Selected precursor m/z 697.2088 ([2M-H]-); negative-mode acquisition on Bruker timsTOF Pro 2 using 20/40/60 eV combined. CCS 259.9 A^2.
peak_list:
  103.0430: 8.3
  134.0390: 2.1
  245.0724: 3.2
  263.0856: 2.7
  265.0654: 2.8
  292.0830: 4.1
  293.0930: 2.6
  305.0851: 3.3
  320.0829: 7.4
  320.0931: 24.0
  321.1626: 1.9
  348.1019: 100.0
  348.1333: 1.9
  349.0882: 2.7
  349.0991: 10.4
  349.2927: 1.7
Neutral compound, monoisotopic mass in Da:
349.1087
Elemental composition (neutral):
C17H12FN7O
Fragmentation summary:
348.1019 C17H11FN7O-
Proposed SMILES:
c1cc(F)cc(C(=O)Nc2ccc(-c3nnn[nH]3)cc2)c1-n1cccn1
